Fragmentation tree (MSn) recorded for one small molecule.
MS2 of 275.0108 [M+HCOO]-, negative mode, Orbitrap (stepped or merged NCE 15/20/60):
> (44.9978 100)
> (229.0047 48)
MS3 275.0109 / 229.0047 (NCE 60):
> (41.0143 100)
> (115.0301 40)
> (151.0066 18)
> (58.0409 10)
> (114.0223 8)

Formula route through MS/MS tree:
C9H9Cl2N4O2-, minus CH2O2 gives C8H7Cl2N4-
Question: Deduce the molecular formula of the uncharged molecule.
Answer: C8H8Cl2N4
Question: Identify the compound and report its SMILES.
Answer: N(=Cc1cccc(Cl)c1Cl)N=C(N)N
